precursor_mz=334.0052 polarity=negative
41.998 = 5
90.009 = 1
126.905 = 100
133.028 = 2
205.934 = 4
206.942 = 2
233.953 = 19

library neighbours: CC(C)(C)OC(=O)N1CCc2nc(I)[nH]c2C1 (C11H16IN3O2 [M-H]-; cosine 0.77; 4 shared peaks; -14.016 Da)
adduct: [M-H]-
formula: C10H14IN3O2
precursor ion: C10H13IN3O2-
fragments: 233.953 C5H5IN3-, 205.934 C4H3IN2-, 126.905 I-, 41.998 CNO-
smiles: c12[nH]nc(I)c1CN(C(=O)OC(C)(C)C)C2
instrument: Orbitrap ID-X
collision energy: NCE 60
